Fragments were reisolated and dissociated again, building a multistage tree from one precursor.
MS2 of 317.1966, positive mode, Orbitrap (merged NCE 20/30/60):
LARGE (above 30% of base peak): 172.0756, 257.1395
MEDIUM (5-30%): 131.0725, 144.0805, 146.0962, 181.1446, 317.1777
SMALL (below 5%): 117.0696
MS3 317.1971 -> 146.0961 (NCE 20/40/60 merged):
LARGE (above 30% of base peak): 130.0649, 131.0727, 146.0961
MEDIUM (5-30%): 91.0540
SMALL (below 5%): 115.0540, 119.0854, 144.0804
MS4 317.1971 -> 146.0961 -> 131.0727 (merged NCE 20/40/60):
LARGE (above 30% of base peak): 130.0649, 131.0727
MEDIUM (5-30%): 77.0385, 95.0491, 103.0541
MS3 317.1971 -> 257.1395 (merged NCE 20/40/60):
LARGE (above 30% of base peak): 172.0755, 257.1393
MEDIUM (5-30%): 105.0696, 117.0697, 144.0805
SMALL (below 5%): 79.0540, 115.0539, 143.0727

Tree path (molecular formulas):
C17H25N4O2+ -(C3H8O)-> C14H17N4O+
adduct	[M+H]+
formula	C17H24N4O2
name	1-(3,4-dimethylphenyl)-N-[3-(propan-2-yloxy)propyl]-1H-1,2,3-triazole-4-carboxamide
smiles	Cc1ccc(-n2cc(C(=O)NCCCOC(C)C)nn2)cc1C
